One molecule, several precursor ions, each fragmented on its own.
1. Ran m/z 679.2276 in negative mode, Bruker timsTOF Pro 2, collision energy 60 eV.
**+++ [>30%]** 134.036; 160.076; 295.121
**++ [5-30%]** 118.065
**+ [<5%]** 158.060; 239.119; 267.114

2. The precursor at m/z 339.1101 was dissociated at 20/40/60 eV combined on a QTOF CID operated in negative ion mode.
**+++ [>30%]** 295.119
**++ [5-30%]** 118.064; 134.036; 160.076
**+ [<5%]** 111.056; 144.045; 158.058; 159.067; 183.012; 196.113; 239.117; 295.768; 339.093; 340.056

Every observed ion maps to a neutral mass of 340.1174 from 679.2276 as [2M-H]-; 340.1174 from 339.1101 as [M-H]-.
formula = C17H16N4O4
fragments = from the [2M-H]- precursor, 295.121 C16H15N4O2-; 160.076 C10H10NO-; 134.036 C6H4N3O-; 118.065 C8H8N-
smiles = O=C(O)Cc1cccc(NC(=O)CCn2nc3ccccn3c2=O)c1
name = 2-[3-(3-{3-oxo-2H,3H-[1,2,4]triazolo[4,3-a]pyridin-2-yl}propanamido)phenyl]acetic acid
